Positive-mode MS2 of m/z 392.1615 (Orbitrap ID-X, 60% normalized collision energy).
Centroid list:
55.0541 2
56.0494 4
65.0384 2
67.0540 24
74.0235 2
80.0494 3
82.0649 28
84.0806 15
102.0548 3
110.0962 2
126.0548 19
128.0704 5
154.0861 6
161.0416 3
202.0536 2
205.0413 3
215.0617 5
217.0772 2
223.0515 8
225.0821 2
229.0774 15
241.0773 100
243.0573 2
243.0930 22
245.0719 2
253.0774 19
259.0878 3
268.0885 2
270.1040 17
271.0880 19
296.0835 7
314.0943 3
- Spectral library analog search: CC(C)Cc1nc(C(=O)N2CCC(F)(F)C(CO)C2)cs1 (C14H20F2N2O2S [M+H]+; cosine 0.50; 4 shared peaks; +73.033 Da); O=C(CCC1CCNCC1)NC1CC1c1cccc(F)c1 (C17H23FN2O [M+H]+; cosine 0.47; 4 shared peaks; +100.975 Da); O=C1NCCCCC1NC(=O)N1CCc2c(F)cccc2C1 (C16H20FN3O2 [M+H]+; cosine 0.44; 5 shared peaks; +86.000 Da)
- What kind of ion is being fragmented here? [M+H]+
- Possible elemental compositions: C19H22FN3O5 (-0.3 ppm), C15H18F5N7 (-0.4 ppm), C18H28F2NO2PS (-1.1 ppm), C25H20F3N (-1.4 ppm), C12H22FN9O3S (-2.1 ppm); 55 CHNOPSFCl formulas within 5 ppm
- Best-fit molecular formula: C19H22FN3O5
- Label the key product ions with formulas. 271.0880 C15H12FN2O2+; 270.1040 C15H13FN3O+; 253.0774 C15H10FN2O+; 243.0930 C14H12FN2O+; 241.0773 C14H10FN2O+; 126.0548 C6H8NO2+; 82.0649 C5H8N+; 67.0540 C5H7+
- Which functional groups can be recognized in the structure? ester, methoxy, carbamate, benzene ring, pyridine, piperidine, aryl fluoride
- Enter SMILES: CCOC(=O)N1CCC(Nc2c(C(=O)OC)c(=O)[nH]c3ccc(F)cc23)CC1
- Compound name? METHYL 4-{[1-(ETHOXYCARBONYL)PIPERIDIN-4-YL]AMINO}-6-FLUORO-2-OXO-1,2-DIHYDROQUINOLINE-3-CARBOXYLATE
